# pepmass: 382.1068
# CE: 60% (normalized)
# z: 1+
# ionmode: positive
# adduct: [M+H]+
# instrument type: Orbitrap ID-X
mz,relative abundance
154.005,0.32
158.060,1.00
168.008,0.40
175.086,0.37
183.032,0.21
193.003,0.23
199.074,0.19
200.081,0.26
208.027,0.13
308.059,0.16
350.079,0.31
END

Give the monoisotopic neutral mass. 381.0993. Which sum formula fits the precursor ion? C19H17ClN5O2+. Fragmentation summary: 350.079 C18H13ClN5O+, 154.005 C7H5ClNO+. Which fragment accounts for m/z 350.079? C18H13ClN5O+. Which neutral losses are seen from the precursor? CH4O (methanol) to 350.079. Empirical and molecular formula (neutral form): C19H16ClN5O2. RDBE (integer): 14. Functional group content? methoxy, aniline nitrogen, benzene ring, furan, aryl chloride. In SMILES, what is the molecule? c1c(Cl)ccc(OC)c1Nc1nc(N)nc(-c2oc3ccccc3c2C)n1.
